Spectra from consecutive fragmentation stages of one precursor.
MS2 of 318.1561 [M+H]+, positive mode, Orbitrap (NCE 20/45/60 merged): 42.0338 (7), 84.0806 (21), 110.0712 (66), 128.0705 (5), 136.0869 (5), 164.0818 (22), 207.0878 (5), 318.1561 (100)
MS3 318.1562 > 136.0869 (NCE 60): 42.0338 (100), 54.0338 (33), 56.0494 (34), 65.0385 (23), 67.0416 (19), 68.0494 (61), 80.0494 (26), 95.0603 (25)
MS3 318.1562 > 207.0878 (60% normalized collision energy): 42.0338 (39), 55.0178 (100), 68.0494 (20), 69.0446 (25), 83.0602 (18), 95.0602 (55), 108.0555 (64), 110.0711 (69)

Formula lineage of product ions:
C15H20N5O3+ -(C8H10N2O3)-> C7H10N3+
C15H20N5O3+ -(C6H9NO)-> C9H11N4O2+
Provide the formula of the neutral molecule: C15H19N5O3
Can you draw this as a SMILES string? Cn1cc(N2CCC(N3C(=O)C4CCCCN4C3=O)C2=O)cn1
